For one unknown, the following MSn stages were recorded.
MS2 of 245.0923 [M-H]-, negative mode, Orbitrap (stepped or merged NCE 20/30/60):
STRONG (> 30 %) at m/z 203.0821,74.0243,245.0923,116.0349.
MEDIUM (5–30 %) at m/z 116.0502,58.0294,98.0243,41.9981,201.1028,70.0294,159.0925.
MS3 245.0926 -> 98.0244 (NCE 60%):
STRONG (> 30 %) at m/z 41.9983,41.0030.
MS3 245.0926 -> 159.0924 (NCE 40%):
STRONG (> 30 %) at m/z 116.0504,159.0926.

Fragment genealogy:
C13H13N2O3- -(C9H9NO)-> C4H4NO2-
C13H13N2O3- -(C3H2O3)-> C10H11N2-
1. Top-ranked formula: C13H14N2O3
2. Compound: N-Acetyl-L-tryptophan
3. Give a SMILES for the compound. CC(=O)NC(Cc1c[nH]c2ccccc12)C(=O)O
